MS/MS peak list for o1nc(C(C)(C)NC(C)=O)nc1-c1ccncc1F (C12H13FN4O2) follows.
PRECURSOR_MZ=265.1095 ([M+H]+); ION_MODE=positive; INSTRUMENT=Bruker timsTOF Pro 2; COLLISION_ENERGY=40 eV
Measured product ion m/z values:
(76.020,5)  (96.025,36)[C5H3FN+]  (97.033,64)[C5H4FN+]  (123.036,100)  (124.020,91)  (138.047,10)[C6H5FN3+]  (139.031,22)  (166.042,48)[C7H5FN3O+]  (206.074,5)[C10H9FN3O+]
Collision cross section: 168.1
